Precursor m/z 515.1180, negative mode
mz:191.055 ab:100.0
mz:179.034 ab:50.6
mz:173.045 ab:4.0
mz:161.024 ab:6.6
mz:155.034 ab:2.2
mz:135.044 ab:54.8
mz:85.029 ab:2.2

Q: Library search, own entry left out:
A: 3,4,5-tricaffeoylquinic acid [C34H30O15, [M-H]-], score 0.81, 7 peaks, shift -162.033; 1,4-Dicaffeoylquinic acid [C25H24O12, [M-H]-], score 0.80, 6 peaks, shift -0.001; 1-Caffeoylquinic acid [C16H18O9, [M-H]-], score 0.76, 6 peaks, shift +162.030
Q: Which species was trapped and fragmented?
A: [M-H]-
Q: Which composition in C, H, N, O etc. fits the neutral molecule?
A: C25H24O12
Q: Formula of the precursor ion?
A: C25H23O12-
Q: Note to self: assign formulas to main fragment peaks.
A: 191.055 C7H11O6-, 179.034 C9H7O4-, 173.045 C7H9O5-, 161.024 C9H5O3-, 135.044 C8H7O2-
Q: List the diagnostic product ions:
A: 191.055 = quinate; 179.034 = caffeate
Q: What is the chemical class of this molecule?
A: Alcohols and polyols
Q: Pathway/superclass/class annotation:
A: Shikimates and Phenylpropanoids / Phenylpropanoids (C6-C3) / Cinnamic acids and derivatives
Q: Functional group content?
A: carboxylic acid; ester; phenol; alcohol; benzene ring
Q: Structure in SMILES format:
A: O=C(C=Cc1ccc(O)c(O)c1)OC1CC(O)(C(=O)O)CC(OC(=O)C=Cc2ccc(O)c(O)c2)C1O
Q: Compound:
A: Dicaffeoylquinic acid
Q: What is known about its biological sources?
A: Ipomoea batatas, Solidago canadensis, among others
Q: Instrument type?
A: Orbitrap ID-X
Q: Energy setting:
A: 60% (normalized)
